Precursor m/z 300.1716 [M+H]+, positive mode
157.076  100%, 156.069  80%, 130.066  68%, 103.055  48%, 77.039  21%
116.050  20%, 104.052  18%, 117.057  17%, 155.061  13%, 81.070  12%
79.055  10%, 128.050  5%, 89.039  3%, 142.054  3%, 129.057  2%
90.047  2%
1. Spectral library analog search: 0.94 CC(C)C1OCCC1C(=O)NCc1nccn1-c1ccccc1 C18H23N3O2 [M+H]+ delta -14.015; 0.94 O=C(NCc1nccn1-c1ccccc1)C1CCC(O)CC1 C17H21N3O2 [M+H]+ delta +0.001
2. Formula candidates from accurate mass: C17H21N3O2 (+3.2 ppm), C12H22ClN7 (+6.0 ppm), C12H21F4N3O (+7.5 ppm), C14H22F5N (-9.8 ppm); 22 CHNOPSFCl formulas within 10 ppm
3. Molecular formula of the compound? C17H21N3O2
4. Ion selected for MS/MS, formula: C17H22N3O2+
5. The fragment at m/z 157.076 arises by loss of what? C7H13NO2
6. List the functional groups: amide, alcohol, benzene ring, imidazole
7. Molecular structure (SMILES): CC(O)(C(=O)NCc1nccn1-c1ccccc1)C1CCC1
8. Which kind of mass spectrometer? Bruker timsTOF Pro 2
9. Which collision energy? 60 eV
10. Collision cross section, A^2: 172.8
